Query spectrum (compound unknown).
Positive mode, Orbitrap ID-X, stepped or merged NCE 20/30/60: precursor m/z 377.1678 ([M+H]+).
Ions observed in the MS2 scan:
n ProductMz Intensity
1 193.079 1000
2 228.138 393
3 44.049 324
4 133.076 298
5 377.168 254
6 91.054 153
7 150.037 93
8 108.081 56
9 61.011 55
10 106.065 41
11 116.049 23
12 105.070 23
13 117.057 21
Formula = C23H24N2OS
Smiles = Cc1ccccc1NC(S)=NCCOc1ccccc1Cc1ccccc1
